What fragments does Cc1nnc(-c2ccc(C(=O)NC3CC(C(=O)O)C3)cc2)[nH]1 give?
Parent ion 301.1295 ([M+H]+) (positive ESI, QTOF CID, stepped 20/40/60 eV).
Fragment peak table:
**TALL (> 30 %)** 158.072,186.067,301.130
**MEDIUM (5–30 %)** 90.034,117.045,118.053,159.079,160.087,203.094,229.109
**SHORT (≤ 5 %)** 104.050,185.082
